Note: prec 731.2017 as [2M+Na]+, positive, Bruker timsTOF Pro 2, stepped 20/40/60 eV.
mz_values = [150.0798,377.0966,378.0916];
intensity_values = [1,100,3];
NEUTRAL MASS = 354.1052
FORMULA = C14H13F3N6O2
PRECURSOR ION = C28H26F6N12NaO4+
SMILES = n1(C)nnnc1C(C)NC(=O)c1cc2ccc(OC(F)(F)F)cc2[nH]1
